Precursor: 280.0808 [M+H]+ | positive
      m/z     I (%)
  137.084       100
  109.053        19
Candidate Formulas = C14H14FNO2S (+2.1 ppm), C8H16F3NO4S (-6.1 ppm), C17H13NOS (+6.2 ppm), C9H14F5NOS (+6.8 ppm), C8H14ClF4N3O (-9.4 ppm); 29 CHNOPSFCl formulas within 10 ppm
Formula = C14H14FNO2S
Fragments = 137.084 C8H11NO+, 109.053 C6H7NO+
Groups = benzene ring, pyridine, aryl fluoride
Smiles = CCOc1cccc(CS(=O)c2cccc(F)c2)n1
Instrument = Bruker timsTOF Pro 2
Collision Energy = 20 eV
Ccs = 155.2
